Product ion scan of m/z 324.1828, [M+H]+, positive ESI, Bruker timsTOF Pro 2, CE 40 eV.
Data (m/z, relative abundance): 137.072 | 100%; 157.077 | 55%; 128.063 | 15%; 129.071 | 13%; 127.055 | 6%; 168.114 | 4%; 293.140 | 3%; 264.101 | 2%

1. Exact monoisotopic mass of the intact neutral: 323.1746
2. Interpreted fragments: 168.114 C8H14N3O+; 157.077 C10H9N2+; 137.072 C7H9N2O+
3. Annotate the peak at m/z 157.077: C10H9N2+
4. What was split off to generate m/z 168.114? C10H8N2
5. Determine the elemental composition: C18H21N5O
6. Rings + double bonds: 11
7. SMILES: CCc1cc(C(=O)N(C)Cc2cc(-c3ccccc3)[nH]n2)nn1C
